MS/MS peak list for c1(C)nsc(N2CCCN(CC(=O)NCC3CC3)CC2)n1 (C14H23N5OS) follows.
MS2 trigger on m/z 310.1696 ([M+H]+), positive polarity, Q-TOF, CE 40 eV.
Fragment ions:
70.0650/40 "C4H8N+"
101.0184/11 "C3H5N2S+"
127.0323/40 "C5H7N2S+"
142.0433/12 "C5H8N3S+"
156.0603/57 "C6H10N3S+"
166.0438/28 "C7H8N3S+"
168.0587/100 "C7H10N3S+"
211.1019/59 "C9H15N4S+"
